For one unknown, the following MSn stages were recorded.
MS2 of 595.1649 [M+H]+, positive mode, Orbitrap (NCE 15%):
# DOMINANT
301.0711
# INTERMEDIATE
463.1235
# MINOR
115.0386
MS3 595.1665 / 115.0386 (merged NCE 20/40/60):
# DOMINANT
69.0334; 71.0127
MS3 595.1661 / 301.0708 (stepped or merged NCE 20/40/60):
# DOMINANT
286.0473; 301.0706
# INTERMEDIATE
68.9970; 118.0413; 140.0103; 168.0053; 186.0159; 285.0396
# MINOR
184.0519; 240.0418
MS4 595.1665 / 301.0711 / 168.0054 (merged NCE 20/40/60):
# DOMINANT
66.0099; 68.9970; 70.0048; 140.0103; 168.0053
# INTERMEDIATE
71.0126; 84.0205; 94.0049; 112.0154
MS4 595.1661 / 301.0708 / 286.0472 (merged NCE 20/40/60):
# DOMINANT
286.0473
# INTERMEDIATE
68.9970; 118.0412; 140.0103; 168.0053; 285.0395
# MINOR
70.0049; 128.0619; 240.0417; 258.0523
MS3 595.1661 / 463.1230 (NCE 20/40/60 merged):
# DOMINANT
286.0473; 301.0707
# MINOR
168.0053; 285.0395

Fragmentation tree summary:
C27H31O15+, minus C22H24O12 gives C5H7O3+
C27H31O15+, minus C11H18O9 gives C16H13O6+, minus C9H9O gives C7H4O5+
C27H31O15+, minus C11H18O9 gives C16H13O6+, minus CH3 gives C15H10O6+
C27H31O15+, minus C5H8O4 gives C22H23O11+
Q: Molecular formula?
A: C27H30O15
Q: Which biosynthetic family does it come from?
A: Shikimates and Phenylpropanoids > Isoflavonoids > Isoflavones
Q: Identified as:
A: Tectorigenin 7-O-xylosylglucoside
Q: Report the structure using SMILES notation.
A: Oc1ccc(-c2coc3cc(OC4OC(COC5OCC(O)C(O)C5O)C(O)C(O)C4O)c(OC)c(O)c3c2=O)cc1
Q: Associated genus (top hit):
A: Pueraria
